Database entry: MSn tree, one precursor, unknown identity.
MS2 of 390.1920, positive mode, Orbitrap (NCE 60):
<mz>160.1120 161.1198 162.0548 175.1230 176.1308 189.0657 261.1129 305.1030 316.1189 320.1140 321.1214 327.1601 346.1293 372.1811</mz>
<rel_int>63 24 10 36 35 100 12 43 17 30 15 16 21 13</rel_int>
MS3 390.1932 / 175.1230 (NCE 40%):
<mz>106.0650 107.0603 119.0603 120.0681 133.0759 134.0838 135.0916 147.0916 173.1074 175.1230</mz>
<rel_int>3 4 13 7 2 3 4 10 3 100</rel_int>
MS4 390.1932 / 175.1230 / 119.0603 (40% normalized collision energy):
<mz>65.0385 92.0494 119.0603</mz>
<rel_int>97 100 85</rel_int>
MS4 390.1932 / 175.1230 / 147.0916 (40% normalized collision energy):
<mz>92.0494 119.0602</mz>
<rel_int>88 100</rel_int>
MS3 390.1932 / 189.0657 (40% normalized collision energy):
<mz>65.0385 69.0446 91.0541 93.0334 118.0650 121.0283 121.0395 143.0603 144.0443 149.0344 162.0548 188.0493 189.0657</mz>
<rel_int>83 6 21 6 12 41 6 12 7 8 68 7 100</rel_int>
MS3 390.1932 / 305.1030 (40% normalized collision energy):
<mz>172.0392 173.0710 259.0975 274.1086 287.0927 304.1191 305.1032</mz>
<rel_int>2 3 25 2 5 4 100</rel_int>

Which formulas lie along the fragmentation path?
C22H24N5O2+, minus C11H9N3O2 gives C11H15N2+, minus C4H8 gives C7H7N2+
C22H24N5O2+, minus C11H9N3O2 gives C11H15N2+, minus C2H4 gives C9H11N2+
C22H24N5O2+, minus C5H11N gives C17H13N4O2+
Which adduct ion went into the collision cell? [M+H]+
What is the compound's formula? C22H23N5O2
Structure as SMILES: O=C(O)c1cccc(Nc2ccnc(Nc3ccc(N4CCCCC4)cc3)n2)c1
